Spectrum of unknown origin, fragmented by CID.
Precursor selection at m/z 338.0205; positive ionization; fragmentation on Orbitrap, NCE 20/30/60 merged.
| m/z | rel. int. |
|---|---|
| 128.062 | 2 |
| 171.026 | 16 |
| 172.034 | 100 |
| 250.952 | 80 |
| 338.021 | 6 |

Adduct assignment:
[M+H]+
What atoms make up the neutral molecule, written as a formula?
C15H16BrNOS
Tentative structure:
Brc1cc(CN2CCOCC2)c(-c2ccccc2)s1
